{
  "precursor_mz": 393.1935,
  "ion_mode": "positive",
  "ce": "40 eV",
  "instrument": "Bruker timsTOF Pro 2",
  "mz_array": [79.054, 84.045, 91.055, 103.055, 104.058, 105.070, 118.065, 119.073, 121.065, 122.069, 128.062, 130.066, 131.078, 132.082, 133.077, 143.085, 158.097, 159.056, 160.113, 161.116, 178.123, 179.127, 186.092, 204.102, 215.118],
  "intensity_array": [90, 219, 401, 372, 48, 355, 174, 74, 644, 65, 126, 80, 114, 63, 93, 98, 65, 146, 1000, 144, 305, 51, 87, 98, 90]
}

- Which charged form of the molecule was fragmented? [M+H]+
- What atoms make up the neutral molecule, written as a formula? C22H24N4O3
- Formula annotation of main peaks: 178.123 C11H16NO+; 160.113 C11H14N+; 121.065 C8H9O+; 118.065 C8H8N+; 105.070 C8H9+; 103.055 C8H7+; 91.055 C7H7+; 84.045 C4H6NO+
- Key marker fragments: 91.055 = benzyl/tropylium
- Molecular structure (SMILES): CC1CN(C(=O)NCc2nc(Cc3ccccc3)no2)CC(c2ccccc2)O1
